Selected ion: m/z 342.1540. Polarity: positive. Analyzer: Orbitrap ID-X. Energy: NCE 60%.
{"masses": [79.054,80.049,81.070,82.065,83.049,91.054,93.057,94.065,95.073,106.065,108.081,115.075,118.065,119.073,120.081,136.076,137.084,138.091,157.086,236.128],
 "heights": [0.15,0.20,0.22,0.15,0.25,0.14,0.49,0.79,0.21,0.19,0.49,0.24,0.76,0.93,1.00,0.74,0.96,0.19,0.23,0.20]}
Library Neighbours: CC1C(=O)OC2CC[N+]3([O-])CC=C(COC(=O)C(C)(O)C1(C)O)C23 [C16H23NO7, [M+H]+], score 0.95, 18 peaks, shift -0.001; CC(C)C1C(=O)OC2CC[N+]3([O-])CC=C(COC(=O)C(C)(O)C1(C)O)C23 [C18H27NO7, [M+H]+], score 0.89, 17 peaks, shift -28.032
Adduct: [M+H]+
Neutral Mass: 341.1475
Formula: C16H23NO7
Class: Pyrrolizines
Smiles: CC1C(=O)OCC2=CC[N+]3([O-])CCC(OC(=O)C(C)(O)C1(C)O)C23
